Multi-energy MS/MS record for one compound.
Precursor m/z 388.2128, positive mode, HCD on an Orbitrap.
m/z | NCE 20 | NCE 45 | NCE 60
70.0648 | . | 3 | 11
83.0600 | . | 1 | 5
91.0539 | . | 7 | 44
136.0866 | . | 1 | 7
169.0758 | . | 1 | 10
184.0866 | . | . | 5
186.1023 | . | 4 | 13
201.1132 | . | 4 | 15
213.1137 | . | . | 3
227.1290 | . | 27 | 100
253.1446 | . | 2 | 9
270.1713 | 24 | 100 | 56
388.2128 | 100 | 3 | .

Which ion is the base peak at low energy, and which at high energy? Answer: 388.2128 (C23H26N5O+) and 227.1290 (C13H15N4+), respectively.
What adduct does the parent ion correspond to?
[M+H]+
What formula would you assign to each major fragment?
270.1713 C15H20N5+; 227.1290 C13H15N4+; 201.1132 C11H13N4+; 186.1023 C11H12N3+; 91.0539 C7H7+; 70.0648 C4H8N+
Proposed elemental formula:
C23H25N5O
Report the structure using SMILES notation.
Cc1ccc(Nc2ccc(N3CCN(C(=O)Cc4ccccc4)CC3)nn2)cc1
